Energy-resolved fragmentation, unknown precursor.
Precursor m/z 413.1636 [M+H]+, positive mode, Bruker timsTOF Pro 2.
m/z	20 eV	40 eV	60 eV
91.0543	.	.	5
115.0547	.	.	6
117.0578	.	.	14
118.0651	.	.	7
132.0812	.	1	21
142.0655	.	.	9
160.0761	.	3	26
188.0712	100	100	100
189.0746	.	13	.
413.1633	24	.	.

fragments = 188.0712 C11H10NO2+, 160.0761 C10H10NO+, 132.0812 C9H10N+, 117.0578 C8H7N+
formula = C23H25ClN2O3
smiles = C1(=O)CCc2cc(C(=O)NCC3(c4ccccc4Cl)CCOCC3)ccc2N1C
name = N-{[4-(2-chlorophenyl)oxan-4-yl]methyl}-1-methyl-2-oxo-1,2,3,4-tetrahydroquinoline-6-carboxamide
